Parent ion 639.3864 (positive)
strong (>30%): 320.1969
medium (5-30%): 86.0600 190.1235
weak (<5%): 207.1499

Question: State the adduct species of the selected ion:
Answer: [2M+H]+
Question: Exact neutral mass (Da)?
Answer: 319.1896
Question: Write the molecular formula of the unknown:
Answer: C17H25N3O3
Question: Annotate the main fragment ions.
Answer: 320.1969 C17H26N3O3+, 207.1499 C12H19N2O+, 190.1235 C12H16NO+, 86.0600 C4H8NO+
Question: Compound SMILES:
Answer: CCC(C)C(=O)Nc1cccc(CNC(=O)C2CC(O)CN2)c1
Question: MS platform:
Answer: Bruker timsTOF Pro 2
Question: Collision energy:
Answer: 20/40/60 eV combined
Question: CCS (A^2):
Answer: 245.2
